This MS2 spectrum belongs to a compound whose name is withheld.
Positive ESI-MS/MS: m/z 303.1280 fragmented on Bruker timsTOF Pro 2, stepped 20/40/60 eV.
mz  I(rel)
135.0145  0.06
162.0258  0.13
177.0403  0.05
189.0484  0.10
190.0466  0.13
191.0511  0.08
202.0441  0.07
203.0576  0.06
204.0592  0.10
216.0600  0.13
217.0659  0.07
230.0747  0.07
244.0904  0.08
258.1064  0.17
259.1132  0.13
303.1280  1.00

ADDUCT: [M+H]+
NEUTRAL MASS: 302.1201
PRECURSOR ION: C15H19N4OS+
FRAGMENTS: 259.1132 C14H17N3S+, 258.1064 C14H16N3S+, 216.0600 C11H10N3S+, 204.0592 C10H10N3S+, 162.0258 C8H6N2S+
NEUTRAL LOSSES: CH3NO (formamide (or NH3 + CO)) to 258.1064
FORMULA: C15H18N4OS
RDBE: 9
GROUPS: amide; aniline nitrogen; piperidine; thiophene; pyrimidine
SMILES: CC1CCN(c2cc(-c3cccs3)ncn2)C(C(N)=O)C1
